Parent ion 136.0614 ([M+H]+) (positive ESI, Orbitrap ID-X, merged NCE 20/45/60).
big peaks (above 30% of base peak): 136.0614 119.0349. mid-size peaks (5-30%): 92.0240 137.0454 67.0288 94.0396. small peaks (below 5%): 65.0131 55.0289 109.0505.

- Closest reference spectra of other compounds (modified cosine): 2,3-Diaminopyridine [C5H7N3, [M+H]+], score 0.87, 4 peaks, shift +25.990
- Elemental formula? C5H5N5
- Can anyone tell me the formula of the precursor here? C5H6N5+
- Major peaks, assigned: 119.0349 C5H3N4+
- Is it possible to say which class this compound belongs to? Purines and purine derivatives
- Which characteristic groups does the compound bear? imidazole, pyrimidine
- Structure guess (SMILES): c1(N)ncnc2nc[nH]c12
- Exam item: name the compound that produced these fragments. adenine
- Reported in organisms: Homo sapiens, Escherichia coli, Caenorhabditis elegans, among others
